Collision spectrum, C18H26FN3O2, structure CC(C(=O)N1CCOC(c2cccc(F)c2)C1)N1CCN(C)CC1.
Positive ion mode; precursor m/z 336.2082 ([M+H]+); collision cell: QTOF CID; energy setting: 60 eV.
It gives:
(84.0809 100), (70.0652 50), (127.1233 43), (98.0840 27), (112.0997 24), (97.0764 9)
(82.0653 3), (83.0608 3)
